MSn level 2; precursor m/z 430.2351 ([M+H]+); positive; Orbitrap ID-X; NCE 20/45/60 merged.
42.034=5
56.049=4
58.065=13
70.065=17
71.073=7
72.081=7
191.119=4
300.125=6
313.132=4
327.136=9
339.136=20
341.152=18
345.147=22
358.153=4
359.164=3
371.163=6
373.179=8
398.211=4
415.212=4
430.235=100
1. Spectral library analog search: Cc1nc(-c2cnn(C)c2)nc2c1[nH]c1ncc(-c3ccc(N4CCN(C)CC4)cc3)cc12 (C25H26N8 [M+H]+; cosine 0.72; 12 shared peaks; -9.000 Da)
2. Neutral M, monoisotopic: 429.2277
3. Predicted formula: C24H27N7O
4. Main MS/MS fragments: 345.147 C19H17N6O+, 341.152 C20H17N6+, 339.136 C20H15N6+
5. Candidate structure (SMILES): c1(-c2cn(C)c3cnccc23)ccnc(Nc2ccc(N3CCN(C)CC3)cc2OC)n1
